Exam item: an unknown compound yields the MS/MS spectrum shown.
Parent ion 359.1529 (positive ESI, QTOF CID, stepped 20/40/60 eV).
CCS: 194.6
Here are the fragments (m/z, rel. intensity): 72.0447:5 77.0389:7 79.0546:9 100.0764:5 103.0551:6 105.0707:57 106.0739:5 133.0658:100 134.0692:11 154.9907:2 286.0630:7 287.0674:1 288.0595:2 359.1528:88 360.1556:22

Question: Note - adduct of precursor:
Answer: [M+H]+
Question: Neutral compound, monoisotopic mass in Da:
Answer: 358.1448
Question: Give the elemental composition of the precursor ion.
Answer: C20H24ClN2O2+
Question: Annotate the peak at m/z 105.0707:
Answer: C8H9+
Question: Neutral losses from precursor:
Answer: C4H11N (diethylamine) to 286.0630
Question: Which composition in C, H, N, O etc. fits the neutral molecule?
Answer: C20H23ClN2O2
Question: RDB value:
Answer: 10
Question: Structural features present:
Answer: amide; benzene ring; aryl chloride
Question: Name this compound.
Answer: 2-chloro-4-(2,3-dimethylbenzamido)-N,N-diethylbenzamide
Question: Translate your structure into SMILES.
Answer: CCN(CC)C(=O)c1ccc(NC(=O)c2cccc(C)c2C)cc1Cl
